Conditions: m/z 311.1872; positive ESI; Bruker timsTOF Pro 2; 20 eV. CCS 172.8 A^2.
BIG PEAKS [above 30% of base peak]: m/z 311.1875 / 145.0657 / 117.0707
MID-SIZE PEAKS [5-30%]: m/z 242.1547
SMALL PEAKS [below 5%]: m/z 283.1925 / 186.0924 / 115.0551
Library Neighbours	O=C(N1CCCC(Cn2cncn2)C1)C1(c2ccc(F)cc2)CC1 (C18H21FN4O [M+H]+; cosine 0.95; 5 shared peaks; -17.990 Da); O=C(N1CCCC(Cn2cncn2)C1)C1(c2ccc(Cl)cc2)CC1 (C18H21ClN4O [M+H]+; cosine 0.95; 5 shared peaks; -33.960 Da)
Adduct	[M+H]+
Neutral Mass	310.1794
Formula	C18H22N4O
Fragments	242.1547 C16H20NO+, 145.0657 C10H9O+, 117.0707 C9H9+
Rdbe	10
Smiles	C1CC1(C(=O)N1CCCC(Cn2cncn2)C1)c1ccccc1
Name	1-(1-phenylcyclopropanecarbonyl)-3-[(1H-1,2,4-triazol-1-yl)methyl]piperidine
